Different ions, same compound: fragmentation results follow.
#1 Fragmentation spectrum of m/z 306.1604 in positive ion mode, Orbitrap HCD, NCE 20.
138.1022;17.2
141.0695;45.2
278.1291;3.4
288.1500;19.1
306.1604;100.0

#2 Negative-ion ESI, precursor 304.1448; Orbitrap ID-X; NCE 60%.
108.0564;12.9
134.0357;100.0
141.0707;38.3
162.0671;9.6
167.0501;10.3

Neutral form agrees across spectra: 305.1531 from 306.1604 as [M+H]+; 305.1521 from 304.1448 as [M-H]-.
Formula	C19H19N3O
Fragments	from the [M-H]- precursor, 167.0501 C12H7O-, 162.0671 C8H8N3O-, 141.0707 C11H9-, 134.0357 C6H4N3O-, 108.0564 C5H6N3-
Smiles	O=C(Cc1ccc2ccccc2c1)Nc1cc(C2CCC2)[nH]n1
Name	CDK5 inhibitor 20-223
